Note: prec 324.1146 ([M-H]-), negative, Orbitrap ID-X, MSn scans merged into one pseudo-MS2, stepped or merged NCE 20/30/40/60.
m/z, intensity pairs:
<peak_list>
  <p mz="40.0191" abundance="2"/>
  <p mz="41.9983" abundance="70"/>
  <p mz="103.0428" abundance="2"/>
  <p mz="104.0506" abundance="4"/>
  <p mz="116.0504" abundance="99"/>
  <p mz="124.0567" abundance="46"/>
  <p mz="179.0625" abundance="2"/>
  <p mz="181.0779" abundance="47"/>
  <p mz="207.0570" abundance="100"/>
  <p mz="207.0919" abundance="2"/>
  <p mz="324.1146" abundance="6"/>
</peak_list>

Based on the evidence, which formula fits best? C18H16FN3O2
Indicative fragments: 41.9983 = cyanate
Q: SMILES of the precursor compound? Cc1ccc(NC(=O)CNC(=O)c2c[nH]c3ccccc23)cc1F
Compound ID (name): N-(3-fluoro-4-methylphenyl)-2-[(1H-indol-3-yl)formamido]acetamide
